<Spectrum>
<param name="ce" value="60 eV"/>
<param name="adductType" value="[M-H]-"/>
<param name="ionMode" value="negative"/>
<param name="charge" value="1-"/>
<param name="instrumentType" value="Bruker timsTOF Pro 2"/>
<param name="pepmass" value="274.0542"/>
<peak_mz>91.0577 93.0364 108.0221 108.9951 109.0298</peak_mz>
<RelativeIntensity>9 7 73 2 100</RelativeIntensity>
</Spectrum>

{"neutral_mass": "275.0616", "formula": "C14H13NO3S", "smiles": "O=C(NCc1cccs1)C1COc2ccccc2O1", "name": "N-[(thiophen-2-yl)methyl]-2,3-dihydro-1,4-benzodioxine-2-carboxamide"}
